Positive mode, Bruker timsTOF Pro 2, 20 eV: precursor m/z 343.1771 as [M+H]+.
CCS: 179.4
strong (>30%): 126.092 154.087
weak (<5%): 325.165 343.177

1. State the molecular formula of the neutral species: C18H22N4O3
2. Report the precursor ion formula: C18H23N4O3+
3. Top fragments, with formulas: 325.165 C18H21N4O2+, 154.087 C8H12NO2+, 126.092 C7H12NO+
4. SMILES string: CCC(C(=O)NCc1noc(-c2ccccc2C)n1)N1CCCC1=O
